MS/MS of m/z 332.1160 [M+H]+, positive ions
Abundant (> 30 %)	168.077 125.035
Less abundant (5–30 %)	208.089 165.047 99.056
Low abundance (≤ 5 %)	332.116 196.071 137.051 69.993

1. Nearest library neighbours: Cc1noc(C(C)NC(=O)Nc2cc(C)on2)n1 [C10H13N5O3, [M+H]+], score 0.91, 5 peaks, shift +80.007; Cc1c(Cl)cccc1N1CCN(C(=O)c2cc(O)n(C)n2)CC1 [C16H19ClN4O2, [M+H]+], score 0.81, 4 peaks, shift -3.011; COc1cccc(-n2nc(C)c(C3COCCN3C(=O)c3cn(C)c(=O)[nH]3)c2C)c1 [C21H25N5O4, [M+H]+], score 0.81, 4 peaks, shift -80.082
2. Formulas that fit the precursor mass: C12H15F2N5O4 (-1.5 ppm), C15H14FN5O3 (+2.0 ppm), C11H22FNO7S (-4.2 ppm), C10H17N7O4S (+7.4 ppm); 57 CHNOPSFCl formulas within 10 ppm
3. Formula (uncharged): C15H14FN5O3
4. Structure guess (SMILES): c1(NC(=O)NC(C)c2nc(-c3ccc(F)cc3)no2)cc(C)on1
5. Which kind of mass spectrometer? Bruker timsTOF Pro 2
6. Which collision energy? 20 eV
7. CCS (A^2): 176.3
